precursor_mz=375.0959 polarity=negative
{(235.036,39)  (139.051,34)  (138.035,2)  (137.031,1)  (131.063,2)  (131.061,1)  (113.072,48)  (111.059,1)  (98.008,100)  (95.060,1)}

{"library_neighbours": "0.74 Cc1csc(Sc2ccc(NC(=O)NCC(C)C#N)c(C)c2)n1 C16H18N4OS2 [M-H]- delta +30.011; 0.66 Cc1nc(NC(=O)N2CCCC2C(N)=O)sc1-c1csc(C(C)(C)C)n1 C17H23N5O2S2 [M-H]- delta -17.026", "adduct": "[M-H]-", "candidate_formulas": "C17H20N4O2S2 (+1.1 ppm), C12H12F4N8O2 (+3.3 ppm), C15H11F3N8O (+6.3 ppm); 146 CHNOPSFCl formulas within 10 ppm", "formula": "C17H20N4O2S2", "precursor_ion": "C17H19N4O2S2-", "smiles": "Cc1csc(Sc2ccc(NC(=O)NC3CCCNC3=O)c(C)c2)n1", "name": "3-{2-methyl-4-[(4-methyl-1,3-thiazol-2-yl)sulfanyl]phenyl}-1-(2-oxopiperidin-3-yl)urea", "instrument": "Bruker timsTOF Pro 2", "collision_energy": "40 eV", "ccs": "200.0"}
